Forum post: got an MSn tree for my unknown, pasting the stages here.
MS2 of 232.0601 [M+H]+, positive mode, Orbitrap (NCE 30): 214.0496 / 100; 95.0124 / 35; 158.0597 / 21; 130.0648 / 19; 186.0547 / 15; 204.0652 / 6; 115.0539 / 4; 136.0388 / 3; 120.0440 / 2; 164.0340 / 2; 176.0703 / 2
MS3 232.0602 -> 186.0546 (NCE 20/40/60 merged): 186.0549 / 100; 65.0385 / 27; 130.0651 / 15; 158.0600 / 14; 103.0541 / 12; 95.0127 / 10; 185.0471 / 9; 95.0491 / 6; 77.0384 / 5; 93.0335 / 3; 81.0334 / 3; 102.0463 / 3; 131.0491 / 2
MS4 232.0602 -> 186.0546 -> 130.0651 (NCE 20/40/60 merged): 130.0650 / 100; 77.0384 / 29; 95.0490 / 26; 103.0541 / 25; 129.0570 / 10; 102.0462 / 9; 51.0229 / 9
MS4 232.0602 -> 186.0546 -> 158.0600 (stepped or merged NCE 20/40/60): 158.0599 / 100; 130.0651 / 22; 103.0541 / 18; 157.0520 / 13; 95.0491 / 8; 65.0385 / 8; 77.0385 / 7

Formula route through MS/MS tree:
C12H10NO4+ -(CH2O2)-> C11H8NO2+ -(C2O2)-> C9H8N+
C12H10NO4+ -(CH2O2)-> C11H8NO2+ -(CO)-> C10H8NO+
1. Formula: C12H9NO4
2. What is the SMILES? O=C(O)c1cccc(NC(=O)c2ccco2)c1
3. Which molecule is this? 3-(furan-2-amido)benzoic acid
